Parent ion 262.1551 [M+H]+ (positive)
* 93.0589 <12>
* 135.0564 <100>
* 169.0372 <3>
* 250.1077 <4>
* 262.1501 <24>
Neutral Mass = 261.1477
Formula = C14H19N3O2
Groups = urea, pyridine, morpholine
Name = N-[(pyridin-3-yl)methyl]-octahydrocyclopenta[b][1,4]oxazine-4-carboxamide
Smiles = O=C(NCc1cccnc1)N1CCOC2CCCC21
Instrument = Bruker timsTOF Pro 2
Collision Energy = stepped 20/40/60 eV
Ccs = 189.2
